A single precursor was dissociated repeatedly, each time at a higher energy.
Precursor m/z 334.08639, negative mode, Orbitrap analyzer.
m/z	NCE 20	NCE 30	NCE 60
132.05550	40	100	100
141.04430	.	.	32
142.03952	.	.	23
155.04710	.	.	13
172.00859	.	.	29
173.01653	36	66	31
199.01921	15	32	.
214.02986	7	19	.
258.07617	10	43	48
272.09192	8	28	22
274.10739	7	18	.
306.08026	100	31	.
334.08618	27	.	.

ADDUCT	[M-H]-
FORMULA	C16H13N7S
SMILES	c1(Nc2nc(-c3cccc(-n4cnnn4)c3)cs2)ncccc1C
